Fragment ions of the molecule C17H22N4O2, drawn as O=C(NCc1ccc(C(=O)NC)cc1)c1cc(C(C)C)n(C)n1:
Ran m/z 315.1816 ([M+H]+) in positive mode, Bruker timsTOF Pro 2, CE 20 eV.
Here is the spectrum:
strong (>30%): 148.0761 [C9H10NO+] 151.0872 [C8H11N2O+]
medium (5-30%): 120.0811 [C8H10N+] 272.1751 315.1818 [C17H23N4O2+]
weak (<5%): 134.0607 [C8H8NO+] 284.1388 [C16H18N3O2+]
CCS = 188.3
